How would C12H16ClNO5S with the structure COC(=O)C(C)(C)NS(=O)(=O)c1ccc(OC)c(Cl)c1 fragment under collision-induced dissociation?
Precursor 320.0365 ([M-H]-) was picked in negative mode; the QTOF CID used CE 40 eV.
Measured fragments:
No.,Peak m/z,RA,assignment
1,140.003,100,
2,63.964,8,O2S-
3,260.016,5,C10H11ClNO3S-
4,77.978,3,
5,194.028,2,C9H8NO2S-
Collision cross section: 169.3
